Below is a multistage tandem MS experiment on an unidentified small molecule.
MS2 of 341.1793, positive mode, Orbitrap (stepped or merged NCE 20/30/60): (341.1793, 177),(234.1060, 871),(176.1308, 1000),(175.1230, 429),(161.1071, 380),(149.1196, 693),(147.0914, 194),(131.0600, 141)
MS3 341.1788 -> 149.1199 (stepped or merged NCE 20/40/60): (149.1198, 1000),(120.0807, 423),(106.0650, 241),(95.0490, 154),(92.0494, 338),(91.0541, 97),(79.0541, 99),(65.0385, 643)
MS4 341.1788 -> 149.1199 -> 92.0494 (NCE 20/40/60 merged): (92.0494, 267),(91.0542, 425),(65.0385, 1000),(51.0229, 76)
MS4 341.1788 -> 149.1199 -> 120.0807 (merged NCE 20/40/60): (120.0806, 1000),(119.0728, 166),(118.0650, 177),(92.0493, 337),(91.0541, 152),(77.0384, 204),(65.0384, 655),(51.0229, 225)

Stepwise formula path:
C19H25N4S+ -(C9H10N3S)-> C10H15N+ -(C4H9)-> C6H6N+
C19H25N4S+ -(C9H10N3S)-> C10H15N+ -(C2H5)-> C8H10N+
What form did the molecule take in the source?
[M+H]+
Which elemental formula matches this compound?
C19H24N4S
Structure, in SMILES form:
CCN(CC)c1ccc(C=NNC(=S)Nc2cccc(C)c2)cc1
